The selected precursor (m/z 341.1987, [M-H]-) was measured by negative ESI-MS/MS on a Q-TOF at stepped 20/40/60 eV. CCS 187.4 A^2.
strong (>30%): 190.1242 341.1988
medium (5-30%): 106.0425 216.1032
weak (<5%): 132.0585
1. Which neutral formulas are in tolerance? C19H26N4O2 (+1.2 ppm), C17H31N2O3P (-3.7 ppm), C12H31FN6S2 (+7.0 ppm), C11H27FN6O5 (+9.6 ppm); 33 CHNOPSFCl formulas within 10 ppm
2. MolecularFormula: C19H26N4O2
3. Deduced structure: C1CCC(Cc2ccc(O)cc2)N(C(=O)Nc2c(C)nn(C)c2C)C1
